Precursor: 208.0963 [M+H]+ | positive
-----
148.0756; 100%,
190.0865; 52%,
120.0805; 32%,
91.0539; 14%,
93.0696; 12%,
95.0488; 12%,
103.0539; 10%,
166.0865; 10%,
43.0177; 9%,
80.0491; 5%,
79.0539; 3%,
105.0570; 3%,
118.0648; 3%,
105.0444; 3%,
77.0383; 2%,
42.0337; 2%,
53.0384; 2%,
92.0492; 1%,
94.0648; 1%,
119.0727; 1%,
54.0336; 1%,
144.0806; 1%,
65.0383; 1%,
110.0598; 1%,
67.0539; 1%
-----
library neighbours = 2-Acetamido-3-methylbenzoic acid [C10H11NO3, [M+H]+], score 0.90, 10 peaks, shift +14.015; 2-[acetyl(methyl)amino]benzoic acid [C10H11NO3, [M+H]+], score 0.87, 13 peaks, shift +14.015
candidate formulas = C6H14ClN5O (+1.6 ppm), C5H14N5O2P (+2.5 ppm), C11H13NO3 (-2.5 ppm); 4 CHNOPSFCl formulas within 5 ppm
formula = C11H13NO3
fragments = 190.0865 C11H12NO2+, 166.0865 C9H12NO2+, 148.0756 C9H10NO+, 120.0805 C8H10N+, 103.0539 C8H7+, 93.0696 C7H9+, 91.0539 C7H7+, 43.0177 C2H3O+
name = 2-acetamido-3,5-dimethylbenzoic acid
smiles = Cc1cc(C)cc(C(=O)O)c1NC(C)=O
instrument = Orbitrap ID-X
collision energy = merged NCE 15/20/60
